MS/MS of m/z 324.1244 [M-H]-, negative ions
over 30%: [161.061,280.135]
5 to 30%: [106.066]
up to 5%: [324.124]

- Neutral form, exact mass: 325.1314
- Formulas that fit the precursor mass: C19H19NO4 (+0.8 ppm), C14H20ClN5O2 (+3.5 ppm), C10H24N5O3PS (-6.4 ppm), C9H20ClF4N5O (+7.5 ppm); 46 CHNOPSFCl formulas within 10 ppm
- Predicted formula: C19H19NO4
- Which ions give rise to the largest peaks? 280.135 C18H18NO2-, 161.061 C10H9O2-, 106.066 C7H8N-
- Assigned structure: Cc1cc2c(cc1C)C(C(=O)Nc1cccc(CC(=O)O)c1)CO2
- Instrument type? Bruker timsTOF Pro 2
- Energy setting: 20 eV
- CCS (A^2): 184.0
